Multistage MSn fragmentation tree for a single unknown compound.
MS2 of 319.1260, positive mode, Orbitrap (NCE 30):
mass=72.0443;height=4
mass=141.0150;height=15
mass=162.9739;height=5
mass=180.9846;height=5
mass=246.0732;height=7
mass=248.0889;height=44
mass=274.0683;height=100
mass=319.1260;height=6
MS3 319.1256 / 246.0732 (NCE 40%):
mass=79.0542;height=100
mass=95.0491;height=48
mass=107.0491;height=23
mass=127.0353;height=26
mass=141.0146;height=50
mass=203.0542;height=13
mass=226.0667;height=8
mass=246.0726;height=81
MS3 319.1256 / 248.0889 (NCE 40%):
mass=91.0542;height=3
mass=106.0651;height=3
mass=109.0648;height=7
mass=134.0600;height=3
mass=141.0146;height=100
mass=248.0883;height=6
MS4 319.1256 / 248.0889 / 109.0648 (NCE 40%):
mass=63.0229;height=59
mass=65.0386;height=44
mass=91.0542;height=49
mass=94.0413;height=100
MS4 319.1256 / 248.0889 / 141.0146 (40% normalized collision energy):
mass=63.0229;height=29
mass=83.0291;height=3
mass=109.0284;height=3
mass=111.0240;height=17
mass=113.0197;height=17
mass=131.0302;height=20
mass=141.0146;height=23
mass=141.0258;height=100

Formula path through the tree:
C17H17F2N2O2+, minus C3H7NO gives C14H10F2NO+
C17H17F2N2O2+, minus C3H5NO gives C14H12F2NO+, minus C7H9N gives C7H3F2O+
Q: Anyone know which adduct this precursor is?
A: [M+H]+
Q: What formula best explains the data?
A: C17H16F2N2O2
Q: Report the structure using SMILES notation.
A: CCNC(=O)c1ccc(C)c(NC(=O)c2cccc(F)c2F)c1
